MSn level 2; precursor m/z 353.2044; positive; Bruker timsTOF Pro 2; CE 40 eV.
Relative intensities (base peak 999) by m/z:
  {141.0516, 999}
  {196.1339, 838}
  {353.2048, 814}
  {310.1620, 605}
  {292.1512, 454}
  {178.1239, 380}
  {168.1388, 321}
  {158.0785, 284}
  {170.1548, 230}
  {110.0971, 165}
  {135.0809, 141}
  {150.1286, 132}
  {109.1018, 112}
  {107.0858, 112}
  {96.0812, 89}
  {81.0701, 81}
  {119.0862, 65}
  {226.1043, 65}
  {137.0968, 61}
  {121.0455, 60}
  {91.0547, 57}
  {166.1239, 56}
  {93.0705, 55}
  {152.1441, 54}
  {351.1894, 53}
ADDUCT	[M+H]+
FORMULA	C19H26F2N2O2
GROUPS	amide, tertiary amine, benzene ring, piperidine, aryl fluoride
SMILES	CN1CCC(C2OCCC2C(=O)NCCc2c(F)cccc2F)CC1
